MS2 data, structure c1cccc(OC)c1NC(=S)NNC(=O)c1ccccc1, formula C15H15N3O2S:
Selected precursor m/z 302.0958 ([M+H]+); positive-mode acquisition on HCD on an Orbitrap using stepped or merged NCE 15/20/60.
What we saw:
intense (> 30 %): 105.0333 / 137.0708. moderate (5–30 %): 59.0237 / 124.0755 / 151.0086 / 166.0321 / 179.0273.
